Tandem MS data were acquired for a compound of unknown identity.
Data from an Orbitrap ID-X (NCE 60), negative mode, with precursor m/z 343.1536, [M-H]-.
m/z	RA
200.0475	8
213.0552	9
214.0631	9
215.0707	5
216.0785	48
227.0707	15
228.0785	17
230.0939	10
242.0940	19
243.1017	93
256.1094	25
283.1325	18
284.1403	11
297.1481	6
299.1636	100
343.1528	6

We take [M-H]-, so the intact neutral weighs 343.1536 + 1.0073 = 344.1609 Da.
27 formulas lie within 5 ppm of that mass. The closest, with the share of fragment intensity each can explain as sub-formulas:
C13H21FN6O4 +0.1 ppm, 96%
C14H25N4O4P -1.4 ppm, 93%
C18H26F2O2S -3.7 ppm, 100%
C20H24O5 -4.4 ppm, 100%
Tied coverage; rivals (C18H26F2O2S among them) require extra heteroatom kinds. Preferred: C20H24O5, -4.4 ppm, RDBE 9.
Which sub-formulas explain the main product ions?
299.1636 C19H23O3-, loss of carbon dioxide (CO2)
256.1094 C16H16O3-, loss of C4H7O2
243.1017 C15H15O3-, loss of C5H8O2
242.0940 C15H14O3-, loss of C5H9O2
216.0785 C13H12O3-, loss of C7H11O2
Product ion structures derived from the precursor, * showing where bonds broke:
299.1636 *C1C(=O)c2cc(C(C)C)c(O)c(O)c2C2(*)CCCC(C)(C)C12
Taxonomic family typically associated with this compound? Lamiaceae
Taken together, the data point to Galdosol (C20H24O5; CC(C)c1cc2c(c(O)c1O)C13CCCC(C)(C)C1C(OC3=O)C2=O).
